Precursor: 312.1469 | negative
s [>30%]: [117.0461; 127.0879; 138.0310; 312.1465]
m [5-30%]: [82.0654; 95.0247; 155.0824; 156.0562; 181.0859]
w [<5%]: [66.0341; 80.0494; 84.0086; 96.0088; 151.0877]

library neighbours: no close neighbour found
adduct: [M-H]-
neutral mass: 313.1539
candidate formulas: C16H19N5O2 (+1.0 ppm), C15H24ClN3O2 (-4.9 ppm), C16H24FNO2S (+9.6 ppm); 26 CHNOPSFCl formulas within 10 ppm
formula: C16H19N5O2
fragments: 181.0859 C8H11N3O2-, 151.0877 C8H11N2O-, 138.0310 C5H4N3O2-, 117.0461 C7H5N2-, 82.0654 C5H8N-
smiles: CC(C)CC(C(N)=O)c1nc(Cn2cnc3ccccc32)no1
instrument: Bruker timsTOF Pro 2
collision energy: 20/40/60 eV combined
ccs: 179.7
